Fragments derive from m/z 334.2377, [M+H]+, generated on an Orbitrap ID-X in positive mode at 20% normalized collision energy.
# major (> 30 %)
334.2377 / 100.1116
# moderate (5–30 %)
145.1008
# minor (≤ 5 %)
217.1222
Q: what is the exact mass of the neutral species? 333.2304. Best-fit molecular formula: C20H31NO3. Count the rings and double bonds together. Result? 6. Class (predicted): Benzene and substituted derivatives. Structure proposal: CCN(CC)CCOCCOC(=O)C1(c2ccccc2)CCCC1. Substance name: carbetapentane.
